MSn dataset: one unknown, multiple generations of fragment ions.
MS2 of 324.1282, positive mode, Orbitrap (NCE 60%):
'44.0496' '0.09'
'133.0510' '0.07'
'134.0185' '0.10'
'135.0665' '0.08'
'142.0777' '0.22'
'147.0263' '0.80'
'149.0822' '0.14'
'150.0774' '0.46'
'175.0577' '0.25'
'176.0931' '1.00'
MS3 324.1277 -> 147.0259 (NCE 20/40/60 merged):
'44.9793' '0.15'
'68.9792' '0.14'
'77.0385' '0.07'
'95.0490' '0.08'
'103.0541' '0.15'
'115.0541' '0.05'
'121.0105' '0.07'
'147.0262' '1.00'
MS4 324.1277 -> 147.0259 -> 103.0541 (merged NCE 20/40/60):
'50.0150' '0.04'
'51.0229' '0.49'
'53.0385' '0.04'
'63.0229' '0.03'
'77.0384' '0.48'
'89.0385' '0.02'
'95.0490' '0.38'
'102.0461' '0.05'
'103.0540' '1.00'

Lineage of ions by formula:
C17H18N5S+ -(C8H11N5)-> C9H7S+ -(CS)-> C8H7+
1. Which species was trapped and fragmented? [M+H]+
2. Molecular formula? C17H17N5S
3. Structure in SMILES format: c1ccc2scc(CC(C)Nc3ncnc4c3ncn4C)c2c1
